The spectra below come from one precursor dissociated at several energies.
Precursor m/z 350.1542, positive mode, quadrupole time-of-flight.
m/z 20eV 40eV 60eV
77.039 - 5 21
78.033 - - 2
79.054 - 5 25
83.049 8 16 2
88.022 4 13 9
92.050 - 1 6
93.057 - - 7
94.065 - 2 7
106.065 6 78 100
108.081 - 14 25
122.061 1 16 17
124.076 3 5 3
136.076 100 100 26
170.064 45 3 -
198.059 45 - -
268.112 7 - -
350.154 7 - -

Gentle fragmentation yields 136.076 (C8H10NO+) as the main ion, while stronger fragmentation makes 106.065 (C7H8N+) the main ion.
- PRECURSOR_TYPE: [M+H]+
- Main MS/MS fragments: 198.059 C9H12NO2S+, 170.064 C8H12NOS+, 136.076 C8H10NO+, 122.061 C7H8NO+, 108.081 C7H10N+, 106.065 C7H8N+, 88.022 C3H6NS+, 83.049 C5H7O+
- Give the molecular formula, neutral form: C17H23N3O3S
- 2D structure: COc1nc(C)ccc1CNC(=O)C1CSCN1C(=O)C1CCC1
